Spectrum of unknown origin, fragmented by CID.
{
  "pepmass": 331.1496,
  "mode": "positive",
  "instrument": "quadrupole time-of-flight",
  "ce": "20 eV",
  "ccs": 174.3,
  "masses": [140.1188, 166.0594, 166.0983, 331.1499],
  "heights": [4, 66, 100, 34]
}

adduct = [M+H]+
precursor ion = C13H18F3N6O+
formula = C13H17F3N6O
rdbe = 7
smiles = CCCc1cc(NC(=O)Nc2ccn(CC(F)(F)F)n2)n(C)n1
name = 3-(1-methyl-3-propyl-1H-pyrazol-5-yl)-1-[1-(2,2,2-trifluoroethyl)-1H-pyrazol-3-yl]urea
